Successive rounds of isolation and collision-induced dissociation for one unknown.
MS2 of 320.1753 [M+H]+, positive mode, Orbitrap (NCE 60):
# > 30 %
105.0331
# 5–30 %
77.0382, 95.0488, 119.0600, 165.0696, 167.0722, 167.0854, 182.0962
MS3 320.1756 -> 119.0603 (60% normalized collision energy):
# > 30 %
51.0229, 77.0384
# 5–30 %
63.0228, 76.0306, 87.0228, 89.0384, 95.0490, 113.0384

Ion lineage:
C20H22N3O+ -(C13H15NO)-> C7H7N2+
1. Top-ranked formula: C20H21N3O
2. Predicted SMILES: O=C(NNC1=NC2(CCCC2)Cc2ccccc21)c1ccccc1
